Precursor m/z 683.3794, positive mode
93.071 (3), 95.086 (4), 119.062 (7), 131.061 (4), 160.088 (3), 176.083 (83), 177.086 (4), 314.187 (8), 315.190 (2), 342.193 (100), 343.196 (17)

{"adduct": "[2M+H]+", "neutral_mass": "341.1852", "formula": "C18H23N5O2", "smiles": "O=C(Cn1nnnc1-c1ccccc1)NCC1CCOC2(CCC2)C1", "name": "N-({5-oxaspiro[3.5]nonan-8-yl}methyl)-2-(5-phenyl-1H-1,2,3,4-tetrazol-1-yl)acetamide", "instrument": "Bruker timsTOF Pro 2", "collision_energy": "stepped 20/40/60 eV", "ccs": "264.6"}
